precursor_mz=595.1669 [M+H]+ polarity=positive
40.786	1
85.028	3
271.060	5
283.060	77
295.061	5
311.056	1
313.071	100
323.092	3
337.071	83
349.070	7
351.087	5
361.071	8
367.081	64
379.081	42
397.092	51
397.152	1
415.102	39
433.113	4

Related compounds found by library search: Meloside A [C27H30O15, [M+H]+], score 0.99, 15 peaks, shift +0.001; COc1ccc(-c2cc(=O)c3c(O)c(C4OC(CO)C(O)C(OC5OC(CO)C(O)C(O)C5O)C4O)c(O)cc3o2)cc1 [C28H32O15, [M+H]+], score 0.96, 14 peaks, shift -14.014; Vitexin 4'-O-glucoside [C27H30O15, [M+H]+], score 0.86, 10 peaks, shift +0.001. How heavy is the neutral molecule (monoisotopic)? 594.1585. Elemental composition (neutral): C27H30O15. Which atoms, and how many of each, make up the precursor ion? C27H31O15+. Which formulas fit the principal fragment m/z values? 337.071 C19H13O6+; 313.071 C17H13O6+; 283.060 C16H11O5+. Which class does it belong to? Phenylpropanoids and polyketides > Flavonoids. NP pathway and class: Shikimates and Phenylpropanoids / Flavonoids / Flavones. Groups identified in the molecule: phenol, alcohol, glycoside, benzene ring. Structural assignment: O=c1cc(-c2ccc(O)cc2)oc2cc(OC3OC(CO)C(O)C(O)C3O)c(C3OC(CO)C(O)C(O)C3O)c(O)c12. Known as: Saponarin. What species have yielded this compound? Plagiomnium cuspidatum, Hordeum vulgare and others. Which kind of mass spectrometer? Orbitrap ID-X. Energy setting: NCE 30.
